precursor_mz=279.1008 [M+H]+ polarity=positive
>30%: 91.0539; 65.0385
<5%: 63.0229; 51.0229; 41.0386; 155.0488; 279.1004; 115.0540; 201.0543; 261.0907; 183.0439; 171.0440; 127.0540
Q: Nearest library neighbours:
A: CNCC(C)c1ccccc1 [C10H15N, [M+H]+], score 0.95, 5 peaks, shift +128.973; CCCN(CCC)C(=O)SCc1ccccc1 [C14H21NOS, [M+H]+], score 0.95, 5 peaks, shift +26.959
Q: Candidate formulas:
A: C12H15N4O2P (+0.9 ppm), C8H12F2N6O3 (-1.3 ppm), C18H14O3 (-2.8 ppm), C8H15ClF4N4 (+5.0 ppm); 17 CHNOPSFCl formulas within 5 ppm
Q: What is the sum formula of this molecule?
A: C18H14O3
Q: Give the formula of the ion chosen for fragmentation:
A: C18H15O3+
Q: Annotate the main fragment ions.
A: 91.0539 C7H7+
Q: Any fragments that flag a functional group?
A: 91.0539 = benzyl/tropylium
Q: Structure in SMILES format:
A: O=C(O)c1cc2ccccc2cc1OCc1ccccc1
Q: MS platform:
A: Orbitrap ID-X, MSn scans merged into one pseudo-MS2
Q: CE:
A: merged NCE 15/20/40/60
